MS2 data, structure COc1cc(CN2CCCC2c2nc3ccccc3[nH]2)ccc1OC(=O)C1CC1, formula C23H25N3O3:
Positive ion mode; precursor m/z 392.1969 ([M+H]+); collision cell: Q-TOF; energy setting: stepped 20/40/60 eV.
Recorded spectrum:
# S (> 30 %)
137.0602 274.1443 392.1971
# M (5–30 %)
69.0335 70.0652 119.0607 205.0865
# W (≤ 5 %)
122.0366 138.0916 145.0657 173.0598 323.1387
CCS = 187.7
